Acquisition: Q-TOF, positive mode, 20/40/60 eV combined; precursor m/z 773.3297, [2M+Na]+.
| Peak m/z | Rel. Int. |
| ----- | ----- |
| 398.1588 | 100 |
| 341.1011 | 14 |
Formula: C21H21N5O2
Fragments: 398.1588 C21H21N5NaO2+; 341.1011 C18H14N4NaO2+
Rdbe: 14
Groups: amide; urea; benzene ring; pyrazole
Smiles: O=C(Nc1ccc(C(=O)Nc2ccn(Cc3ccccc3)n2)cc1)NC1CC1
